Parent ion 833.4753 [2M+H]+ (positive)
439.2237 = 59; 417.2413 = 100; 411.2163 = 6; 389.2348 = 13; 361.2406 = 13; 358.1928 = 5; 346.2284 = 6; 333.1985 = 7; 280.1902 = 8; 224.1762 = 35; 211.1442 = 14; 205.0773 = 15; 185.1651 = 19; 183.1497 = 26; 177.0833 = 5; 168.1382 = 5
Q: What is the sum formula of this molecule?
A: C21H29FN6O2
Q: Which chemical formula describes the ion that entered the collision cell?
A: C42H59F2N12O4+
Q: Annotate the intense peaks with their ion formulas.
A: 417.2413 C21H30FN6O2+; 211.1442 C11H19N2O2+; 185.1651 C10H21N2O+; 183.1497 C10H19N2O+; 168.1382 C10H18NO+
Q: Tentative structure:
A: Cc1nnnn1C(Cc1ccc(F)cc1)C(=O)N1CCC(C(=O)N(C)C(C)C)CC1
Q: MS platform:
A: Bruker timsTOF Pro 2
Q: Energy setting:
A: stepped 20/40/60 eV
Q: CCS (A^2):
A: 288.2
